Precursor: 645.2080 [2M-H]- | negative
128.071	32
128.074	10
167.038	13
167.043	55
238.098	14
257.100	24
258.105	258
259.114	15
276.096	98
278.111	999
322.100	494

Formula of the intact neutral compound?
C15H15F2N3O3
Total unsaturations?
9
Any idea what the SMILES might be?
O=C(O)C1CCCCN1C(=O)c1ccc2[nH]c(C(F)F)nc2c1
MS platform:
Bruker timsTOF Pro 2
CE:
60 eV
Collision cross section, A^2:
238.2
